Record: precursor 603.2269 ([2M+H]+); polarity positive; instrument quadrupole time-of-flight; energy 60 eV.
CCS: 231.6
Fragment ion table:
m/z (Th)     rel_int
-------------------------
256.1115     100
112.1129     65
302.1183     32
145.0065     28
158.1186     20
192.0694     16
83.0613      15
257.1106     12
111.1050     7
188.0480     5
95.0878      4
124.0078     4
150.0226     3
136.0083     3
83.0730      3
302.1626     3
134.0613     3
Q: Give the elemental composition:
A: C12H19N3O4S
Q: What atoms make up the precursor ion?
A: C24H39N6O8S2+
Q: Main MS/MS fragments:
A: 256.1115 C11H18N3O2S+, 192.0694 C7H14NO3S+, 158.1186 C8H16NO2+, 145.0065 C4H5N2O2S+, 112.1129 C7H14N+
Q: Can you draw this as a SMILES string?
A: Cc1[nH]ncc1S(=O)(=O)N1CCCCCCC1C(=O)O
Q: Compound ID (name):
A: 1-[(5-methyl-1H-pyrazol-4-yl)sulfonyl]azocane-2-carboxylic acid
